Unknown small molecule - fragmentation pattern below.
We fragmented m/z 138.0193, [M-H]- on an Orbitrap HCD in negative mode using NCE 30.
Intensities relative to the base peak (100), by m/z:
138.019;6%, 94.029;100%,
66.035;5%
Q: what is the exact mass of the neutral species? 139.0269. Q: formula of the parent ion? C6H4NO3-. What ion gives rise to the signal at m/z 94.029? C5H4NO-. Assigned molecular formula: C6H5NO3. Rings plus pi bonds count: 5. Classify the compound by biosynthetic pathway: Amino acids and Peptides > Small peptides. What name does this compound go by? 3-HYDROXYPICOLINIC ACID. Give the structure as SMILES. c1ccnc(C(=O)O)c1O. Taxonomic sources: Streptomyces virginiae, Aloe africana.
